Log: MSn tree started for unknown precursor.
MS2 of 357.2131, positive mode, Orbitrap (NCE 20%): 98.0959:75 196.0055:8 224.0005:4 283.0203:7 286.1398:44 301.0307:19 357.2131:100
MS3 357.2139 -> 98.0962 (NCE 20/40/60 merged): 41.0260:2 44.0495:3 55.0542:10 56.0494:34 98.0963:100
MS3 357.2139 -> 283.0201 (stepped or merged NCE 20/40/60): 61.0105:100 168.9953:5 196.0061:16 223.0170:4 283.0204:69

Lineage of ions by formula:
C22H27F2N2+ -(C16H15F2N)-> C6H12N+
ADDUCT	[M+H]+
FORMULA	C22H26F2N2
SMILES	Fc1ccc(C2CCCN(CCN3CCCC3)c3cc(F)ccc32)cc1
